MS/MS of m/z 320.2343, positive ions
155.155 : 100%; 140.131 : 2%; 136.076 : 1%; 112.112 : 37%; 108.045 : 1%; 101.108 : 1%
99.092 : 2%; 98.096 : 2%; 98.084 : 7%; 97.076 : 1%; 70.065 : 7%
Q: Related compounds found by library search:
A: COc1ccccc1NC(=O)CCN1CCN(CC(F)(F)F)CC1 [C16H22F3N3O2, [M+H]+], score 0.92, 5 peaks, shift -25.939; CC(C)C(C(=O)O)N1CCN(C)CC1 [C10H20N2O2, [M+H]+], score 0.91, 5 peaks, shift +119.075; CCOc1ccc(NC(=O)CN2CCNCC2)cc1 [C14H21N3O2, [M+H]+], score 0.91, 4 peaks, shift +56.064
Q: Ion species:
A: [M+H]+
Q: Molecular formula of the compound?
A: C18H29N3O2
Q: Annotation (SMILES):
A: CCOc1ccc(NC(=O)C(C(C)C)N2CCN(C)CC2)cc1
Q: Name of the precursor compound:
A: N-(4-ethoxyphenyl)-3-methyl-2-(4-methylpiperazin-1-yl)butanamide
Q: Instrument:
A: Bruker timsTOF Pro 2
Q: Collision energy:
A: 40 eV
